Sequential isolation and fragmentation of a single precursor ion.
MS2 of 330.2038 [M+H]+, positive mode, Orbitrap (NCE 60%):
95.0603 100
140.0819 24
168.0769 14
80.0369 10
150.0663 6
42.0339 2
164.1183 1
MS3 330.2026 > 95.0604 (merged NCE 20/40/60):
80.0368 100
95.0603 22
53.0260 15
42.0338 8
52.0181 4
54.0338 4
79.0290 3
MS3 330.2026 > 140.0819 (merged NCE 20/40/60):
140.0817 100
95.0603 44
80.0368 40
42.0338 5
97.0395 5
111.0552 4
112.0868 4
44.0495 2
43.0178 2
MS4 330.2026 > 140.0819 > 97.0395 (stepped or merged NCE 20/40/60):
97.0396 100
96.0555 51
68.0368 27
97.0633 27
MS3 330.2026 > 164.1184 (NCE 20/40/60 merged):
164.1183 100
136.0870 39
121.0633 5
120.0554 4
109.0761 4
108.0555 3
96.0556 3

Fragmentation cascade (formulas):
C16H24N7O+ -(C11H17N5O)-> C5H7N2+
C16H24N7O+ -(C7H10N4O)-> C9H14N3+
{"formula": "C16H23N7O", "smiles": "CCn1cnnc1C1CCCN(C(=O)c2cnc(N(C)C)cn2)C1"}
